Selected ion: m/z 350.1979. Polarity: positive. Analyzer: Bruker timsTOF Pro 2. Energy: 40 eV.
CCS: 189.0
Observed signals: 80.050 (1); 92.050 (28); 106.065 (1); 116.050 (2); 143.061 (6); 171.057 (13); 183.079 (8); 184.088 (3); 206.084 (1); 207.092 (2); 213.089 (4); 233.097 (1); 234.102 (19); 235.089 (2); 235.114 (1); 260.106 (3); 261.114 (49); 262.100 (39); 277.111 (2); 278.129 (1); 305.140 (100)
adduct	[M+H]+
neutral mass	349.1903
formula	C20H23N5O
groups	amide, tertiary amine, benzene ring, pyridine, pyrazole
name	N-[2-(dimethylamino)ethyl]-3-(1H-pyrazol-1-yl)-N-[(pyridin-4-yl)methyl]benzamide
smiles	CN(C)CCN(Cc1ccncc1)C(=O)c1cccc(-n2cccn2)c1
